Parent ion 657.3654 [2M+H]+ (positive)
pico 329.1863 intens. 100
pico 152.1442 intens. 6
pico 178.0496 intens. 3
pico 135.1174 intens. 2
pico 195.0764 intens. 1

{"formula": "C19H24N2O3", "fragments": "329.1863 C19H25N2O3+, 178.0496 C9H8NO3+, 152.1442 C10H18N+", "groups": "amide; phenol; benzene ring", "smiles": "CC(=O)Nc1ccc(O)c(C(=O)N2CC3CC4CC(C3)CC2C4)c1", "instrument": "Bruker timsTOF Pro 2", "collision_energy": "60 eV", "ccs": "256.5"}
